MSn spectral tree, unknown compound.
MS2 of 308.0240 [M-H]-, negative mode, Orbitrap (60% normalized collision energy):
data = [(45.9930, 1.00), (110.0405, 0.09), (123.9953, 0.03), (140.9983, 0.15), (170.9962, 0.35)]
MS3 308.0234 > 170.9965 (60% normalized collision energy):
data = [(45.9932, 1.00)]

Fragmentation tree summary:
C13H8ClFN3O3- -(C7H4FNO)-> C6H4ClN2O2-
{"formula": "C13H9ClFN3O3", "smiles": "c1(F)ccc(NC(=O)Nc2ccc(Cl)c([N+](=O)[O-])c2)cc1", "name": "DTHIB"}
